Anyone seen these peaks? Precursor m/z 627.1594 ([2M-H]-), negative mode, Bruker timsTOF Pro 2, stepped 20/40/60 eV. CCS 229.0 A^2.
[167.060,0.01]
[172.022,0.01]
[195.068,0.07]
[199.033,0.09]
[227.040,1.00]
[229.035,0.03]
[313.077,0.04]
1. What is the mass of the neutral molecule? 314.0837
2. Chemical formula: C15H14N4O2S
3. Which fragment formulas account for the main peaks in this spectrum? 227.040 C11H7N4S-, 195.068 C11H7N4-
4. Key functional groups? carboxylic acid; thioether; benzene ring
5. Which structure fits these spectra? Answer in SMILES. CC(CSc1ccc2nnc(-c3ccccc3)n2n1)C(=O)O
